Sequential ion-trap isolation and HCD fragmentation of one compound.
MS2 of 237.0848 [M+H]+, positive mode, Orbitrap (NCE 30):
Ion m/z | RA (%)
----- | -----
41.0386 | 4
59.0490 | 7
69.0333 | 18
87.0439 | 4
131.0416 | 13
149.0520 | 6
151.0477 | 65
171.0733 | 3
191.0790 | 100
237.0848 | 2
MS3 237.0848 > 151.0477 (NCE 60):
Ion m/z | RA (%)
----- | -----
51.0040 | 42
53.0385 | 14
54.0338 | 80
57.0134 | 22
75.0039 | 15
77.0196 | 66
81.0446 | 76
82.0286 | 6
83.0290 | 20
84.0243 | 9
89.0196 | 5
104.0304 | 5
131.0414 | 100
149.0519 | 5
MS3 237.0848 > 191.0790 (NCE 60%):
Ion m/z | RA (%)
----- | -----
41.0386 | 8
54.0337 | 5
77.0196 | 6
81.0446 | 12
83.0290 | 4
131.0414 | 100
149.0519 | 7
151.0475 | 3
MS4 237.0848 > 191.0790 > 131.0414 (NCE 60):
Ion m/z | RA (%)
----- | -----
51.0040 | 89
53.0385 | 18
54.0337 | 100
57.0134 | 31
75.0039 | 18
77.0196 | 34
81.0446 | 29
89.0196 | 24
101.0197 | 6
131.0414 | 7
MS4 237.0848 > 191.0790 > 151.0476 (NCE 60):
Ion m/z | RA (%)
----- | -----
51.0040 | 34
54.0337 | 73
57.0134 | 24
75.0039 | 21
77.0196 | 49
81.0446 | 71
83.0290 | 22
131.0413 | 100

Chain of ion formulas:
C9H12F3N2O2+ -(C4H6O2)-> C5H6F3N2+
C9H12F3N2O2+ -(CH2O2)-> C8H10F3N2+ -(C3H5F)-> C5H5F2N2+
C9H12F3N2O2+ -(CH2O2)-> C8H10F3N2+ -(C3H4)-> C5H6F3N2+
1. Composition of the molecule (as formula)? C9H11F3N2O2
2. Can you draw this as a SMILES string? Cc1cn(C(C)(C)C(=O)O)nc1C(F)(F)F
